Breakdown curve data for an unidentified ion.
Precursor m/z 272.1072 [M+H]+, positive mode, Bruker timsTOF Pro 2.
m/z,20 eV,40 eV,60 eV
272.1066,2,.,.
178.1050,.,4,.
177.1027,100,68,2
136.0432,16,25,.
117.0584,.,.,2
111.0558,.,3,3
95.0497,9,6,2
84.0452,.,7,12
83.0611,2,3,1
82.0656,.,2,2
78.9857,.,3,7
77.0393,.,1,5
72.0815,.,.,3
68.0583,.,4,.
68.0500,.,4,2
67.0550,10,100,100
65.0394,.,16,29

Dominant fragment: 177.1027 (C10H13N2O+) at low energy, 67.0550 (C5H7+) at high energy.
1. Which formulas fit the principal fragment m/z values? 177.1027 C10H13N2O+, 136.0432 C4H10NO2S+, 67.0550 C5H7+, 65.0394 C5H5+
2. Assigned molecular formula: C11H17N3O3S
3. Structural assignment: CC(C)(NS(C)(=O)=O)c1noc(C2CC=CC2)n1
